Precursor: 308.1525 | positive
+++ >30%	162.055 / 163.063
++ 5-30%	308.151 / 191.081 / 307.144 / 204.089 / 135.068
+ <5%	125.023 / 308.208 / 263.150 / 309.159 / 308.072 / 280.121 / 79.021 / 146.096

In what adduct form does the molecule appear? [M]+
Exact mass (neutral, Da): 308.1525
Molecular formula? C19H20N2O2
Translate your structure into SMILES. O=C(c1cccc2c1OCCN2)N1CCC(c2ccccc2)C1
What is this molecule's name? 8-(3-phenylpyrrolidine-1-carbonyl)-3,4-dihydro-2H-1,4-benzoxazine
Instrument: Orbitrap ID-X
Which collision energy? NCE 20
